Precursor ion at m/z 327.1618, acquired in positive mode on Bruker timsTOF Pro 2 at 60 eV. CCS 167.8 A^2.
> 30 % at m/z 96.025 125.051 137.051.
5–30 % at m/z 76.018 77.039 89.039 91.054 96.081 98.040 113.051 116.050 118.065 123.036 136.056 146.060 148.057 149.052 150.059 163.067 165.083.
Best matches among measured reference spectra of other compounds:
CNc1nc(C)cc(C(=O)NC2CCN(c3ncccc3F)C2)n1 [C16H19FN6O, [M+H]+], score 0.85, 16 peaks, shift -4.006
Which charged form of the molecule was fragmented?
[M+H]+
What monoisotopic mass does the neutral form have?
326.1543
Candidate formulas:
C10H21ClF2N8 (-0.2 ppm), C18H19FN4O (+0.7 ppm), C14H24F2O6 (+1.3 ppm), C13H22N6O2S (+6.2 ppm); 41 CHNOPSFCl formulas within 10 ppm
Write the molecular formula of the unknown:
C18H19FN4O
Key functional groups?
methoxy; secondary amine; nitrile; benzene ring; pyridine; pyrrolidine; aryl fluoride
What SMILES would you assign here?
N(Cc1ccc(C#N)c(OC)c1)C1CCN(c2ncccc2F)C1
